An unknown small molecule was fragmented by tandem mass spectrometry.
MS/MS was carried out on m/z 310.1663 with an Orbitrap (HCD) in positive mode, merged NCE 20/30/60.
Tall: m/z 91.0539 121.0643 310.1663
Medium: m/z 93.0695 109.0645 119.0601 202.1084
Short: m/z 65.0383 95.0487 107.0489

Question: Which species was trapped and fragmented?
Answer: [M+H]+
Question: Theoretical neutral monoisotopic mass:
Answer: 309.1590
Question: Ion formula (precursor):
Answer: C17H20N5O+
Question: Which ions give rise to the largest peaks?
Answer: 202.1084 C10H12N5+; 121.0643 C8H9O+; 109.0645 C7H9O+; 93.0695 C7H9+; 91.0539 C7H7+
Question: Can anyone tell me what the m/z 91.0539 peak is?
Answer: C7H7+
Question: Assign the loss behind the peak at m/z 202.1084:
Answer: C7H8O
Question: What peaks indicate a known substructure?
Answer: 91.0539 = benzyl/tropylium
Question: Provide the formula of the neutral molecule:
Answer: C17H19N5O
Question: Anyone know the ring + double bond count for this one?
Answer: 11
Question: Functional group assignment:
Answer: methoxy, aniline nitrogen, benzene ring, pyrazole, pyrimidine
Question: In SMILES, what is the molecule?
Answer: COc1ccccc1CNc1cc(-n2nc(C)cc2C)ncn1
Question: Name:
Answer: 6-(3,5-dimethyl-1H-pyrazol-1-yl)-N-[(2-methoxyphenyl)methyl]pyrimidin-4-amine
